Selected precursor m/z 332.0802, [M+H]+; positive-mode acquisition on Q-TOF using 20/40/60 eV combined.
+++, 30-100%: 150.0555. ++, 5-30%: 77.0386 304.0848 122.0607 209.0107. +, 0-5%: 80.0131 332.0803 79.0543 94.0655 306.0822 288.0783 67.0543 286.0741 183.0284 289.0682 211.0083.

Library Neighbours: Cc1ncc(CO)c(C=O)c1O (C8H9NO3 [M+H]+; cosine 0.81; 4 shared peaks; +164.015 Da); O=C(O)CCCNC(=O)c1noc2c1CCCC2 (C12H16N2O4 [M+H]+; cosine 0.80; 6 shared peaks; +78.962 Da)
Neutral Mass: 331.0724
Formula: C16H14ClN3O3
Precursor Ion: C16H15ClN3O3+
Diagnostic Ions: 77.0386 = phenyl
Smiles: COc1c(Cl)cccc1-c1noc(-c2noc3c2CCCC3)n1
